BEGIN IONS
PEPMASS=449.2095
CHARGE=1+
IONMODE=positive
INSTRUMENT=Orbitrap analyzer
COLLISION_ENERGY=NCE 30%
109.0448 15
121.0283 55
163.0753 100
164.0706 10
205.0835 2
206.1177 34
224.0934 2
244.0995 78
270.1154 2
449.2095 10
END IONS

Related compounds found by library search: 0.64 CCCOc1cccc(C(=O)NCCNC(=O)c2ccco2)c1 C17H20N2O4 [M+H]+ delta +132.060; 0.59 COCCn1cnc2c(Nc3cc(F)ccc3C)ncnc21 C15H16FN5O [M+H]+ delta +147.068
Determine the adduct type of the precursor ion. [M+H]+
Candidate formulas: C24H25FN6O2 (-0.2 ppm), C21H34FO7P (-0.9 ppm), C18H30ClF5N4O (-1.4 ppm), C20H34Cl2N4O3 (+3.2 ppm); 90 CHNOPSFCl formulas within 5 ppm
Proposed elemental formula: C24H25FN6O2
Parent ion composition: C24H26FN6O2+
Which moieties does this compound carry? amide; benzene ring; pyrazole; pyrimidine; aryl fluoride
Deduced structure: CC(C)Oc1ccc(C(=O)NCCn2ncc3c(NCc4ccc(F)cc4)ncnc32)cc1
